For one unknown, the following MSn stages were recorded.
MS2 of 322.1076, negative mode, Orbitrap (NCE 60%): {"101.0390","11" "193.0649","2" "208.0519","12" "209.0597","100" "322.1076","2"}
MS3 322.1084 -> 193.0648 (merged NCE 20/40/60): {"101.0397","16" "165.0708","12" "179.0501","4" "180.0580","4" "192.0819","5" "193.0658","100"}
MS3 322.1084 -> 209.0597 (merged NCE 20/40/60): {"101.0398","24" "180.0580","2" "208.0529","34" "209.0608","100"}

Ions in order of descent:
C19H16NO4- -(C5H7NO3)-> C14H9O-
C19H16NO4- -(C5H7NO2)-> C14H9O2-
Adduct: [M-H]-
Formula: C19H17NO4
Smiles: O=C(c1c(-c2ccccc2)oc2ccc(O)cc12)N1CCOCC1
